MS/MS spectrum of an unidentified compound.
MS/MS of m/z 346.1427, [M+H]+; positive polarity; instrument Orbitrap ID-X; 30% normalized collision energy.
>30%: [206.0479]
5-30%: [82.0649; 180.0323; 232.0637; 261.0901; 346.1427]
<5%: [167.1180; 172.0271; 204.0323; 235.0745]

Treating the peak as [M+H]+ leaves a neutral of 346.1427 - 1.0073 = 345.1354 Da.
Neutral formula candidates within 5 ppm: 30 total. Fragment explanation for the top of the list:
C16H20N5O2P -0.1 ppm, 100%
C17H20ClN5O -0.6 ppm, 100%
C14H23N3O5S -1.2 ppm, 100%
Coverage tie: C17H20ClN5O and C16H20N5O2P. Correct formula C17H20ClN5O, mass error -0.6 ppm, RDBE 10.
Fragment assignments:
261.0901 C13H14ClN4+, loss of C4H7NO
232.0637 C12H11ClN3+, loss of C5H10N2O
206.0479 C10H9ClN3+, loss of C7H12N2O
180.0323 C8H7ClN3+, loss of C9H14N2O
82.0649 C5H8N+, loss of C12H13ClN4O
It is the C17H20ClN5O compound drawn as O=C(CN1CCN(c2ccc3cc(Cl)cnc3n2)CC1)NC1CC1.
